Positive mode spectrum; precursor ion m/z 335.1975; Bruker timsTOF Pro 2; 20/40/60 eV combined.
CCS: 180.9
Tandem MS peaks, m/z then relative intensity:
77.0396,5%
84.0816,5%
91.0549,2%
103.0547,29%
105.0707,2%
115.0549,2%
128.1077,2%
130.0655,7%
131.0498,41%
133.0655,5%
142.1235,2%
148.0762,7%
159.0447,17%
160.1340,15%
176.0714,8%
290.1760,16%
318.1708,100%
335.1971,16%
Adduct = [M+H]+
Formula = C18H26N2O4
Groups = amide, methoxy, benzene ring, morpholine
Smiles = COCC1CN(C(=O)CCc2ccccc2C(N)=O)CC(C)(C)O1
